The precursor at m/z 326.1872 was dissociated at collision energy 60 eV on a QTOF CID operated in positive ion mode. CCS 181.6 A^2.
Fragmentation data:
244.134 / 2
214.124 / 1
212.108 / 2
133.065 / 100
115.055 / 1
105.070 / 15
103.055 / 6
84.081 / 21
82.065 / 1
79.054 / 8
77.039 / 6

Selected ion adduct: [M+H]+. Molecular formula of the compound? C19H23N3O2. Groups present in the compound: amide, benzene ring, pyrrolidine, pyrazole. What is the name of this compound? 2-(2,3-dihydro-1-benzofuran-5-yl)-1-{2-[(4-methyl-1H-pyrazol-1-yl)methyl]pyrrolidin-1-yl}ethan-1-one. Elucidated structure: Cc1cnn(CC2CCCN2C(=O)Cc2ccc3c(c2)CCO3)c1.
